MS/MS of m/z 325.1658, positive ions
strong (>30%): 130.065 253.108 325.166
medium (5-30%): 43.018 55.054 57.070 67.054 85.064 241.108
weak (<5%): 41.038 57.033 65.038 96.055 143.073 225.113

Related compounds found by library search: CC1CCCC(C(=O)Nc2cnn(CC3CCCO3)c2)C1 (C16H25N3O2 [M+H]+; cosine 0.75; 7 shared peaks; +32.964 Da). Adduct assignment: [M+H]+. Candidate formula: C18H20N4O2. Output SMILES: O=C(Cn1ccc2ccccc21)Nc1cnn(C2CCOCC2)c1. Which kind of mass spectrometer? Orbitrap ID-X. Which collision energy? merged NCE 20/30/60.
